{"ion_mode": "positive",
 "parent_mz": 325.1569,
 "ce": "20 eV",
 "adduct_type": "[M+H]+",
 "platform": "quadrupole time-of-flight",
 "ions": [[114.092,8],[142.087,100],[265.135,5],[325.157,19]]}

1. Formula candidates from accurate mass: C9H18F6N6 (-0.3 ppm), C10H25N6O2PS (-0.3 ppm), C11H25ClN6OS (-0.9 ppm), C16H21FN2O4 (+3.4 ppm), C15H29ClO3S (-9.2 ppm); 43 CHNOPSFCl formulas within 10 ppm
2. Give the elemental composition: C16H21FN2O4
3. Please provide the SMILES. COC(=O)C1CCCN1CCC(=O)Nc1ccc(OC)c(F)c1
